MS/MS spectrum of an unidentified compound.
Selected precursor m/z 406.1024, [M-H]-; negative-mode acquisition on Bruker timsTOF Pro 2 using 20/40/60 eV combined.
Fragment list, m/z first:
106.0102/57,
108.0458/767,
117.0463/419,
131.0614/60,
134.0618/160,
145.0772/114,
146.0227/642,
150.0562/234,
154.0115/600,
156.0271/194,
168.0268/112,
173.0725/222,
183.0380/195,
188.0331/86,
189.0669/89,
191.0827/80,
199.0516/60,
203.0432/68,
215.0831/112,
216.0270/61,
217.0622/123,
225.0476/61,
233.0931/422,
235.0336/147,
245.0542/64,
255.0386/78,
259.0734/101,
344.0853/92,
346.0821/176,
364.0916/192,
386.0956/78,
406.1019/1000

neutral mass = 407.1093
fragments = 154.0115 C7H2F2NO-; 146.0227 C6H3F3N-; 108.0458 C6H6NO-
formula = C19H16F3N3O4
smiles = Fc1c(NC(=O)CNC(=O)C2CN(C(C)=O)c3ccccc3O2)ccc(F)c1F
